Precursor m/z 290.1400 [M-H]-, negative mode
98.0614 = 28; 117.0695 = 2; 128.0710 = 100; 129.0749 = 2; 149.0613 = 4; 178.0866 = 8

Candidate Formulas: C16H21NO4 (+0.7 ppm), C13H22FNO5 (-3.2 ppm), C9H18F5N5 (-3.3 ppm), C11H21F4NO3 (+5.2 ppm), C14H18FN5O (-7.8 ppm); 17 CHNOPSFCl formulas within 10 ppm
Formula: C16H21NO4
Smiles: C1OCCCC1C(=O)NCC(Cc1ccccc1)C(=O)O
Instrument: Bruker timsTOF Pro 2
Collision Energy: 40 eV
Ccs: 176.5
